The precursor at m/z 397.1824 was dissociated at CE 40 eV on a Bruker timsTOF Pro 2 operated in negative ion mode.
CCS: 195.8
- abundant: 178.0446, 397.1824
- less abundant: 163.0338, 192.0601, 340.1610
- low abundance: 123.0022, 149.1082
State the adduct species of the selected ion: [M-H]-
How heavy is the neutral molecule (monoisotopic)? 398.1889
What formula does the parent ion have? C20H25N6OS-
Exercise: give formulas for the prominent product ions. 340.1610 C18H22N5S-, 192.0601 C9H10N3S-, 178.0446 C8H8N3S-, 163.0338 C8H7N2S-, 149.1082 C9H13N2-
Deduce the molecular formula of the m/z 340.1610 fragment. C18H22N5S-
Precursor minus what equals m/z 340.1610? C2H3NO
Based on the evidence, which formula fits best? C20H26N6OS
What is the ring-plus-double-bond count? 11
Substructures: lactam, thiophene, pyrazole, pyrimidine
Compound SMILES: CCc1nc(NCC2CC(=O)N(C)C2c2c(C)nn(C)c2C)c2ccsc2n1
